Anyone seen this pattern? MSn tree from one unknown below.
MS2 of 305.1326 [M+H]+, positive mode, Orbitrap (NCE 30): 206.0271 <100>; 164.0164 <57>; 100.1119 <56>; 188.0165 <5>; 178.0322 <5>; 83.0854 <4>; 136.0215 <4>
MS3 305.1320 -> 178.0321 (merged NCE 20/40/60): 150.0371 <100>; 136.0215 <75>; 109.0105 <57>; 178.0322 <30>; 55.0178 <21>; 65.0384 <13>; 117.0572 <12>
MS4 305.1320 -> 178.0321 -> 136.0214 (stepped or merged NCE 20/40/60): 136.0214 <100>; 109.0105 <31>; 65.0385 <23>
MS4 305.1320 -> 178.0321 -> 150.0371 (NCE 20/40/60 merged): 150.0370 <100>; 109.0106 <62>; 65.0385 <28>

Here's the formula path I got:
C16H21N2O2S+ -(C7H13NO)-> C9H8NOS+ -(C2H2O)-> C7H6NS+
C16H21N2O2S+ -(C7H13NO)-> C9H8NOS+ -(CO)-> C8H8NS+
Molecular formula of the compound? C16H20N2O2S. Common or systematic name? N-cyclohexyl-2-(3-oxo-3,4-dihydro-2H-1,4-benzothiazin-2-yl)acetamide. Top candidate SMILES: O=C(CC1Sc2ccccc2NC1=O)NC1CCCCC1.
